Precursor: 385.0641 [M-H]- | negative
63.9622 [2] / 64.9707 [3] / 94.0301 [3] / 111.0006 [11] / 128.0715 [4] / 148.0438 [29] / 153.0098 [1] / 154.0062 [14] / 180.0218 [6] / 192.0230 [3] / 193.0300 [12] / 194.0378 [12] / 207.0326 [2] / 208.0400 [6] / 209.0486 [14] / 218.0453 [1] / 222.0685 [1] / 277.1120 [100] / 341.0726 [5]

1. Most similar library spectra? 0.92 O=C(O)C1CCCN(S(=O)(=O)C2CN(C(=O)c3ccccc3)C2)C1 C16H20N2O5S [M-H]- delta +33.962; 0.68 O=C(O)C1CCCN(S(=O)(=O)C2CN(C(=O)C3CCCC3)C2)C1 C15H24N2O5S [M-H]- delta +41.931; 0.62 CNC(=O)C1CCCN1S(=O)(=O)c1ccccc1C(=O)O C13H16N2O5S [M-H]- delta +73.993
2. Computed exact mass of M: 386.0703
3. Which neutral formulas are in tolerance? C16H19ClN2O5S (+2.7 ppm), C13H16FN6O3PS (-3.2 ppm), C27H11FO2 (-7.6 ppm), C15H22ClF2O3PS (+7.7 ppm); 198 CHNOPSFCl formulas within 10 ppm
4. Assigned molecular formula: C16H19ClN2O5S
5. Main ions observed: 194.0378 C10H9ClNO-; 180.0218 C9H7ClNO-; 154.0062 C7H5ClNO-; 148.0438 C5H10NO2S-; 111.0006 C6H4Cl-
6. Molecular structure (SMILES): O=C(O)C1CCCN(S(=O)(=O)C2CN(C(=O)c3cccc(Cl)c3)C2)C1
7. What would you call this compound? 1-{[1-(3-chlorobenzoyl)azetidin-3-yl]sulfonyl}piperidine-3-carboxylic acid
8. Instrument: Bruker timsTOF Pro 2
9. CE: 40 eV
10. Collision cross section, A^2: 186.7
